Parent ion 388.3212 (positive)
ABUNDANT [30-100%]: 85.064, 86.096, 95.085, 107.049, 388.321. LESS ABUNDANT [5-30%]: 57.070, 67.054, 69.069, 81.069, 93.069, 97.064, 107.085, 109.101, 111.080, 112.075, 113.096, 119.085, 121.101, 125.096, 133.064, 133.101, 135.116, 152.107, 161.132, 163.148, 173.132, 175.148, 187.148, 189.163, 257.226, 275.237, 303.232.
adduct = [M+H-H2O]+
formula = C25H43NO3
precursor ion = C25H42NO2+
fragments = 95.085 C7H11+; 86.096 C5H12N+; 85.064 C5H9O+
diagnostic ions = 57.070 = butyl cation
class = N-acylpiperidines
smiles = CCCCCC=CC(CCCCCCCC=CC=CC(=O)N1CCCCC1)OO
instrument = Orbitrap ID-X
collision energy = 30% (normalized)
